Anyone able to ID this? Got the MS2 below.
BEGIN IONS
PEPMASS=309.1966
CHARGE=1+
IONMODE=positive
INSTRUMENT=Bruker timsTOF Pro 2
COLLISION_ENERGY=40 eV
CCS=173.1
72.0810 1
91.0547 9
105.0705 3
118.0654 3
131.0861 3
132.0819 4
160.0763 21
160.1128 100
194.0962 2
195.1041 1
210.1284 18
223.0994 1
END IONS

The [M+H]+ assignment implies a neutral mass of 309.1966 - 1.0073 = 308.1893 Da.
Neutral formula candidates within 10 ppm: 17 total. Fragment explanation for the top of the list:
C20H24N2O +1.5 ppm, 96%
C17H25FN2O2 -2.2 ppm, 84%
C13H21FN8 +6.5 ppm, 85%
Fragment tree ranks C20H24N2O first (+1.5 ppm, RDBE 10).
Fragments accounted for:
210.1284 C15H16N+, loss of C5H9NO
160.1128 C11H14N+, loss of C9H11NO
160.0763 C10H10NO+, loss of C10H15N
132.0819 C9H10N+, loss of C11H15NO
91.0547 C7H7+, loss of C13H18N2O; benzyl/tropylium
Cleavage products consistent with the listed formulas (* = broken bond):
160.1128 *C(c1ccccc1)N1CCCC1
160.0763 *C(*)C(=O)Nc1cc(C)cc(C)c1
We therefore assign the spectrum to Cc1cc(C)cc(NC(=O)C(c2ccccc2)N2CCCC2)c1, a compound of formula C20H24N2O.
